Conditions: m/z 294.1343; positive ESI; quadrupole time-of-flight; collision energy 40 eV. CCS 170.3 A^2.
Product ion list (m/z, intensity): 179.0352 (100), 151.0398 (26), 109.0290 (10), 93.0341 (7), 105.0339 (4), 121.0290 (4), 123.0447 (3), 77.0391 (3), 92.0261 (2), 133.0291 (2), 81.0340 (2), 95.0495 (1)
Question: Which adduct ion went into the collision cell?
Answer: [M+H]+
Question: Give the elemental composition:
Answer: C15H19NO5
Question: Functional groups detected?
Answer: carboxylic acid, amide, benzene ring
Question: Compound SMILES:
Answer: O=C(O)COc1cccc(C(=O)NCC2CCCOC2)c1
